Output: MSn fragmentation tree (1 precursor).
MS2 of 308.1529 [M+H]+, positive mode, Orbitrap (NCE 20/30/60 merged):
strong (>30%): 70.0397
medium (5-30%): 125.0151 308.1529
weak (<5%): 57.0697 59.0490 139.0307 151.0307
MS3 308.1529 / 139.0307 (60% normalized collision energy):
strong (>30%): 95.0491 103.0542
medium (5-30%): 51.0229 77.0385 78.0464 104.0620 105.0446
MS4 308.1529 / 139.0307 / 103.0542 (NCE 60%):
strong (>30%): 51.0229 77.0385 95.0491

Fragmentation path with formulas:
C16H23ClN3O+, minus C8H15N3O gives C8H8Cl+, minus ClH gives C8H7+
{"formula": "C16H22ClN3O", "class": "Phenylbutylamines", "smiles": "CC(C)(C)C(O)(CCc1ccc(Cl)cc1)Cn1cncn1", "name": "Tebuconazole"}
